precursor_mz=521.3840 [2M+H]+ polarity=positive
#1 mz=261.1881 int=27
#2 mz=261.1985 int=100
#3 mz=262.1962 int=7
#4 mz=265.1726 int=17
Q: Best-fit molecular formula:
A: C16H24N2O
Q: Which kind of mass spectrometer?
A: Bruker timsTOF Pro 2
Q: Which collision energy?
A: 20 eV
Q: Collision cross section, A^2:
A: 238.7
